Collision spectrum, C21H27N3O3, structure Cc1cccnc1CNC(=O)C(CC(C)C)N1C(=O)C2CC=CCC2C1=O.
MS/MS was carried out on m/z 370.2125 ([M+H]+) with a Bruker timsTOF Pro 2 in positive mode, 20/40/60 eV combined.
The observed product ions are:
{"msms": [[370.214, 999, "C21H28N3O3+"], [152.071, 566, "C8H10NO2+"], [220.134, 202, "C13H18NO2+"], [81.071, 198, "C6H9+"], [79.055, 114, "C6H7+"], [106.066, 104, "C7H8N+"], [164.071, 69, "C9H10NO2+"], [123.093, 59, "C7H11N2+"], [201.140, 58, "C13H17N2+"], [352.203, 44, "C21H26N3O2+"], [178.087, 43, "C10H12NO2+"], [77.040, 31, "C6H5+"], [145.077, 23, "C9H9N2+"]]}
